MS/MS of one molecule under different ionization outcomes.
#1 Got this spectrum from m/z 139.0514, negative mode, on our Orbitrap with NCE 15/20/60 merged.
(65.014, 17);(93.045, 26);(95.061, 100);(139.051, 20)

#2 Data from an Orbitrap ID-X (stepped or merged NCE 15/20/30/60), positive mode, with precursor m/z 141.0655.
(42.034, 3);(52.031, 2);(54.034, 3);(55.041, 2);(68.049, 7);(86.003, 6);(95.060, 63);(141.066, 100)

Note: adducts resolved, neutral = 140.0587 from 139.0514 as [M-H]-, 140.0582 from 141.0655 as [M+H]+.
{"formula": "C6H8N2O2", "fragments": "from the [M+H]+ precursor, 95.060 C5H7N2+", "smiles": "C(C(=O)O)c1ccnn1C", "name": "2-(1-methyl-1H-pyrazol-5-yl)acetic acid"}
